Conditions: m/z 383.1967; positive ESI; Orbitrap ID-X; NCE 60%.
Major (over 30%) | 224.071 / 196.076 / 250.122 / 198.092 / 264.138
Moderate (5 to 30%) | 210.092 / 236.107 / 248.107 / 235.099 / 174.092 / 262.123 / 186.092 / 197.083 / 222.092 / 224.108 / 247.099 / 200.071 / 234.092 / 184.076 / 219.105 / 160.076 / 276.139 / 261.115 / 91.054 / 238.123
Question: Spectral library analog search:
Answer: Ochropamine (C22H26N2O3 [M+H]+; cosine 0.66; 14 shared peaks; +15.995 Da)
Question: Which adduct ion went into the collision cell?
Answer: [M+H]+
Question: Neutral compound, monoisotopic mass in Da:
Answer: 382.1893
Question: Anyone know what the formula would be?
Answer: C22H26N2O4
Question: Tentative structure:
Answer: CC=C1CN2CCC34C(=Nc5ccc(OC)cc53)C2CC1C4(CO)C(=O)OC
Question: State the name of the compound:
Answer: Nerbobscurine
